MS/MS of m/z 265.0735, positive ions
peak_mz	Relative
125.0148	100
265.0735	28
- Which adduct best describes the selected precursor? [M+H]+
- Monoisotopic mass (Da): 264.0666
- Candidate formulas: C10H17Cl2F3 (+1.1 ppm), C13H13ClN2O2 (-1.3 ppm), C8H14Cl2N6 (+2.0 ppm); 18 CHNOPSFCl formulas within 5 ppm
- Formula: C13H13ClN2O2
- Annotated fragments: 125.0148 C7H6Cl+
- Anything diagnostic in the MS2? 125.0148 = chlorobenzyl
- Elucidated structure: c1cccc(Cl)c1Cn1nc(C)c(C(=O)O)c1C
- MS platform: Orbitrap ID-X
- Collision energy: NCE 20%
